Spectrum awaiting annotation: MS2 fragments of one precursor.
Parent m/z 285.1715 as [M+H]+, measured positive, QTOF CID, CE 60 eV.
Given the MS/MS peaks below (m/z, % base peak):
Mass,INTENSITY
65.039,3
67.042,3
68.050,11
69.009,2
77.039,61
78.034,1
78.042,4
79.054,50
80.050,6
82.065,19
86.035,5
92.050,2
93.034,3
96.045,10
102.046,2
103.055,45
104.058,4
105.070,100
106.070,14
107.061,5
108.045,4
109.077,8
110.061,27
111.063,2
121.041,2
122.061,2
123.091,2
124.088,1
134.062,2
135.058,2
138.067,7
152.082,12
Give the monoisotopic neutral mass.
284.1637
Which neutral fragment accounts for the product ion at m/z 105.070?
C8H12N4O
Elemental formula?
C16H20N4O
functional_groups:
phenol; tertiary amine; aniline nitrogen; benzene ring; pyrrolidine; pyrimidine
SMILES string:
Nc1nc(O)cc(C2CCN(CCc3ccccc3)C2)n1
